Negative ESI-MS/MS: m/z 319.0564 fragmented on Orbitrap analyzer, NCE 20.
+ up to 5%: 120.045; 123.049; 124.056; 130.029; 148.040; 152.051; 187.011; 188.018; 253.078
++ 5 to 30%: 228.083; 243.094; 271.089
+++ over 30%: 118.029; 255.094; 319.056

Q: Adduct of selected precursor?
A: [M-H]-
Q: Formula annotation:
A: C15H13FN2O3S
Q: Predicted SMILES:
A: N(c1ccc(C)c(F)c1)S(=O)(=O)Cc1noc2ccccc12
